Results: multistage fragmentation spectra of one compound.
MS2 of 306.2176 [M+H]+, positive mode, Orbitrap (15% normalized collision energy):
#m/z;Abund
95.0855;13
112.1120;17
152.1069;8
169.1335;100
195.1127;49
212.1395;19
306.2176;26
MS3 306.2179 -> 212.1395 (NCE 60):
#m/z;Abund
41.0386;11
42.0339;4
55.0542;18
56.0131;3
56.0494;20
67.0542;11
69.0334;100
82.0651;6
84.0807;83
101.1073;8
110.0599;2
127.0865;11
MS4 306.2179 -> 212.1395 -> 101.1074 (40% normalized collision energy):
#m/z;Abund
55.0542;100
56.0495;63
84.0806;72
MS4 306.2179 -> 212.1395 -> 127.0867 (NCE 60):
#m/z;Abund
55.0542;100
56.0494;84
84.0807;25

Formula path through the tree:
C17H28N3O2+ -(C7H10)-> C10H18N3O2+ -(C5H5NO2)-> C5H13N2+
C17H28N3O2+ -(C7H10)-> C10H18N3O2+ -(C4H7NO)-> C6H11N2O+
Molecular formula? C17H27N3O2
Connectivity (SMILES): O=C(NCC1=CCCCC1)NC1CCN(C(=O)C2CC2)CC1
